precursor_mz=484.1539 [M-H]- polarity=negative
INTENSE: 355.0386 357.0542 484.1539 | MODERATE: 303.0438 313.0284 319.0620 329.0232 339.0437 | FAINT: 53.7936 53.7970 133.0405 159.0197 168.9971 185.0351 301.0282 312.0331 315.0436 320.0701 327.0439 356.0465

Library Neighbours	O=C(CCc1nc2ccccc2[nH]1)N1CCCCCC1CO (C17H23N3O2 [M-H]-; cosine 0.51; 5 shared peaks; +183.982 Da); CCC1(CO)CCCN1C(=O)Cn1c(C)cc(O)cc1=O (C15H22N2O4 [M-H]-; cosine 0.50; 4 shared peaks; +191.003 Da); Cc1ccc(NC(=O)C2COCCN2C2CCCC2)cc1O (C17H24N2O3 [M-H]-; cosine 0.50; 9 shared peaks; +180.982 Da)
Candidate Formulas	C14H32ClN3O13 (-2.5 ppm), C20H20F5N7O2 (+2.7 ppm), C24H25ClFN5O3 (-3.7 ppm); 159 CHNOPSFCl formulas within 5 ppm
Formula	C24H25ClFN5O3
Fragments	303.0438 C17H8ClN4-; 301.0282 C17H6ClN4-
Smiles	C=CC(=O)Nc1cc2c(Nc3ccc(F)c(Cl)c3)ncnc2cc1OCCCN1CCOCC1
Name	Canertinib
Instrument	Orbitrap ID-X, MSn scans merged into one pseudo-MS2
Collision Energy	NCE 20/40/45/60 merged
